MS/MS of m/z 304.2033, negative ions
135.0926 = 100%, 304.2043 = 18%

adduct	[M-H]-
formula	C17H27N3O2
groups	methoxy, urea, pyridine
smiles	COC1(C)CC(NC(=O)Nc2c(C)cc(C)nc2C)C1(C)C
instrument	Bruker timsTOF Pro 2
collision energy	20/40/60 eV combined
ccs	182.9
